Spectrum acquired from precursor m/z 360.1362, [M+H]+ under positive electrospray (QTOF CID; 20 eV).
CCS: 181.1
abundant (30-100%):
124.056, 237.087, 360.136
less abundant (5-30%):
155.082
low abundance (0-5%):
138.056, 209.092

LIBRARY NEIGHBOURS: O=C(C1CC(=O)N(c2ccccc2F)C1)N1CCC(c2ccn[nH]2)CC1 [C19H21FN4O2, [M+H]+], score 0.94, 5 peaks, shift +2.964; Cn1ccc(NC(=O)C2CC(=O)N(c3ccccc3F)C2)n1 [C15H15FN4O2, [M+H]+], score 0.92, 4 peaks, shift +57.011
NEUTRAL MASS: 359.1281
CANDIDATE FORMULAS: C18H18FN3O4 (+2.2 ppm), C11H26N3O6PS (+2.6 ppm), C14H23ClN5O2P (+3.2 ppm), C13H24F3N3OS2 (-6.6 ppm), C16H18ClN7O (+7.8 ppm); 81 CHNOPSFCl formulas within 10 ppm
FORMULA: C18H18FN3O4
FRAGMENTS: 237.087 C11H13N2O4+; 209.092 C10H13N2O3+; 124.056 C7H7FN+
SMILES: O=C(C1CC(=O)N(c2ccccc2F)C1)N1CC(c2cc(CO)on2)C1
